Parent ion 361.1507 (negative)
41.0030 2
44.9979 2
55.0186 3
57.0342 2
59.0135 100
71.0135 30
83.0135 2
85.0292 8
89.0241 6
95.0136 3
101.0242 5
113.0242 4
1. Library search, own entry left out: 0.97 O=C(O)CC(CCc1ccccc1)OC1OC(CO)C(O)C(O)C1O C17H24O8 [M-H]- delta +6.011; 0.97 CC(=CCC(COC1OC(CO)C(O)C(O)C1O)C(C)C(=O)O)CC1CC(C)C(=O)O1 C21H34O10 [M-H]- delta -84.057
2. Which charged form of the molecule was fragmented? [M-H]-
3. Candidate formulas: C16H26O9 (+0.8 ppm), C15H30ClF2O3P (-2.6 ppm), C13H18N10O3 (+4.5 ppm), C17H27FO5S (+4.6 ppm), C10H22N10O3S (-4.8 ppm); 37 CHNOPSFCl formulas within 5 ppm
4. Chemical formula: C16H26O9
5. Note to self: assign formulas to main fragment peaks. 85.0292 C4H5O2-, 71.0135 C3H3O2-, 59.0135 C2H3O2-
6. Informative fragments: 113.0242 = hexuronic-acid or hexose ring fragment, 59.0135 = acetate or sugar cross-ring ion
7. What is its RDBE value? 4
8. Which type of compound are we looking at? Lipids and lipid-like molecules > Prenol lipids > Terpene glycosides
9. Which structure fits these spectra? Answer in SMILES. CC1=C(COC2OC(CO)C(O)C(O)C2O)C(C(CO)C(=O)O)CC1
10. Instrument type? Orbitrap ID-X
11. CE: 60% (normalized)
